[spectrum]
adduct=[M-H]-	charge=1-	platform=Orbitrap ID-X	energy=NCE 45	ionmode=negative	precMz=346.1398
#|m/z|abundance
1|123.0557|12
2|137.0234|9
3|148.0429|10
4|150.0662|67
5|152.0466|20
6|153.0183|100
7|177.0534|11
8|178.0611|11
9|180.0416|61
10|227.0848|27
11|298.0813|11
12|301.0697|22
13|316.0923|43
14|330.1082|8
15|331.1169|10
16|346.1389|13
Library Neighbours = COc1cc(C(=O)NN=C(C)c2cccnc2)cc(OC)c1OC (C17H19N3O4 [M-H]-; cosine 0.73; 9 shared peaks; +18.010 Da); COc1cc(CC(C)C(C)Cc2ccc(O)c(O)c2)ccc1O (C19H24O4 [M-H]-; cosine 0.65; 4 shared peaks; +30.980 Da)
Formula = C17H21N3O5
Precursor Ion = C17H20N3O5-
Fragments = 316.0923 C15H14N3O5-; 298.0813 C15H12N3O4-; 178.0611 C8H8N3O2-; 150.0662 C7H8N3O-; 123.0557 C6H7N2O-
Smiles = COc1cc(C(=O)NCc2nc(=O)c(C)c(C)[nH]2)cc(OC)c1OC
